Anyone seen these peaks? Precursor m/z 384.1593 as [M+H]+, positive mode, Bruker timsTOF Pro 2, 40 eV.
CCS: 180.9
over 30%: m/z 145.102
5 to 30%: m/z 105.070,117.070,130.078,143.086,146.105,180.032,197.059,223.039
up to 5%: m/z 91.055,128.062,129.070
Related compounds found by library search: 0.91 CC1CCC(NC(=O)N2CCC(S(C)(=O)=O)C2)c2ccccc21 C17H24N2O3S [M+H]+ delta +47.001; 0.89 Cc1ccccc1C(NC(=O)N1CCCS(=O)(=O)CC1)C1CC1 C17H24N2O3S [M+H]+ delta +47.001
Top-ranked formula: C20H22ClN5O
Please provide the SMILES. Cc1ccc(CC2CN(C(=O)NCCc3cnc4c(Cl)cnn4c3)C2)cc1
